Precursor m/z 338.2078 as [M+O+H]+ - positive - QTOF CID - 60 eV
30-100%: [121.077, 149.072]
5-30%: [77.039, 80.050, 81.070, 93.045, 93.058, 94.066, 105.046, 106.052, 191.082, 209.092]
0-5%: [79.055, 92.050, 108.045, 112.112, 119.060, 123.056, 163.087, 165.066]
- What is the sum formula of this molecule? C17H27N3O3
- Substructure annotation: amide; alcohol; pyrazole
- Structure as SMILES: CC1Cc2c(C(=O)N(C)CC3(O)CCCC3)nn(C)c2C(C)O1
